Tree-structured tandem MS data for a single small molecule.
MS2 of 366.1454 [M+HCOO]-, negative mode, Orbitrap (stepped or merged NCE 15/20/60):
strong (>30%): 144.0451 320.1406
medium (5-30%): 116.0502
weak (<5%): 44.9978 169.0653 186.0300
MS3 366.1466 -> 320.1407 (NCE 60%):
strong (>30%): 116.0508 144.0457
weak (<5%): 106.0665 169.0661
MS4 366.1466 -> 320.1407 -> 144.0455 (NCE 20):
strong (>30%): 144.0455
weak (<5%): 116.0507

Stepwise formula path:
C20H20N3O4- -(CH2O2)-> C19H18N3O2- -(C10H12N2O)-> C9H6NO-
Q: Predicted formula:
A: C19H19N3O2
Q: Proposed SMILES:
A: CN(CCNC(=O)c1cc(=O)[nH]c2ccccc12)c1ccccc1
